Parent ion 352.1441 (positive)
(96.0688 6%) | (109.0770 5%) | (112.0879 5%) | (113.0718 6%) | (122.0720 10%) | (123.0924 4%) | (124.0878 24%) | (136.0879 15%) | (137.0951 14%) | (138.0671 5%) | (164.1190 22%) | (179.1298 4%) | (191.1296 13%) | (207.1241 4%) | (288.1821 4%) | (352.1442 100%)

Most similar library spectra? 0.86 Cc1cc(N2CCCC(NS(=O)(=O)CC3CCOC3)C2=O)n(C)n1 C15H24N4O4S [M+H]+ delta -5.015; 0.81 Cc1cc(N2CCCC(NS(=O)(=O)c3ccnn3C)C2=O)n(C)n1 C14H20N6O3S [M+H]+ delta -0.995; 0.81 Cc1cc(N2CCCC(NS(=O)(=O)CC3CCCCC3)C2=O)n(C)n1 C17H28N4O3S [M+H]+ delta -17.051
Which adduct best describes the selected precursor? [M+H]+
neutral_monoisotopic_mass: 351.1365
What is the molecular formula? C15H21N5O3S
Which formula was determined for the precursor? C15H22N5O3S+
Proposed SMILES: C(#N)C1(CS(=O)(=O)NC2CCCN(c3cc(C)nn3C)C2=O)CC1
Instrument: Bruker timsTOF Pro 2
CE: stepped 20/40/60 eV
Collision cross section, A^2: 175.6
